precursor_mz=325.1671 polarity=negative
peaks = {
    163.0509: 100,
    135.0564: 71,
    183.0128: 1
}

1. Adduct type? [M-H]-
2. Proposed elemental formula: C18H22N4O2
3. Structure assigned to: 2,6-dimethyl-5-[2-oxo-2-(4-phenylpiperazin-1-yl)ethyl]-3,4-dihydropyrimidin-4-one
4. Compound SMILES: Cc1nc(C)c(CC(=O)N2CCN(c3ccccc3)CC2)c(=O)[nH]1
5. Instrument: Bruker timsTOF Pro 2
6. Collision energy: 40 eV
7. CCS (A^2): 180.9
